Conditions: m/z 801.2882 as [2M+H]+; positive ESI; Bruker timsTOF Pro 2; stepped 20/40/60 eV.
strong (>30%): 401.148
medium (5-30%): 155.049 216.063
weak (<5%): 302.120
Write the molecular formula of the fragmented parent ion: C44H39F6N4O4+. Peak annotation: 216.063 C10H9F3NO+; 155.049 C11H7O+. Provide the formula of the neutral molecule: C22H19F3N2O2. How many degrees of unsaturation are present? 13. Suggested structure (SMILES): CN(Cc1ccc(C(=O)NCC(F)(F)F)cc1)C(=O)c1ccc2ccccc2c1.
